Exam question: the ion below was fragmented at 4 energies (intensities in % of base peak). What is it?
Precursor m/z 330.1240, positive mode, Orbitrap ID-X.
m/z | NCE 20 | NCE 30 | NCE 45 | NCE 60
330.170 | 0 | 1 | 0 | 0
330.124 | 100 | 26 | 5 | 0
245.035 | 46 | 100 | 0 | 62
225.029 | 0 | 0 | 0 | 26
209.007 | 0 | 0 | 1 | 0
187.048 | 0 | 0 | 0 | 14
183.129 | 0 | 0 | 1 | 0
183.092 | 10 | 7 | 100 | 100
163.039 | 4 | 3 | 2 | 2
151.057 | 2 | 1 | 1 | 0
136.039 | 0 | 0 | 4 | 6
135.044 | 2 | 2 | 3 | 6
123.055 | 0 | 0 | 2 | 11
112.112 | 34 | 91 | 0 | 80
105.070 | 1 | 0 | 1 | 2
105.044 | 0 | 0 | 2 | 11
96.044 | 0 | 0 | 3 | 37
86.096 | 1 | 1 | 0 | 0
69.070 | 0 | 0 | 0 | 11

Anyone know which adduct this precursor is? [M+H]+
Peak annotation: 245.035 C10H8F3N2S+, 225.029 C10H7F2N2S+, 187.048 C8H6F3N2+, 112.112 C7H14N+, 69.070 C5H9+
Neutral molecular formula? C15H18F3N3S
2D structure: Cc1cc(C(F)(F)F)nc(SCCN2CCCCC2)c1C#N
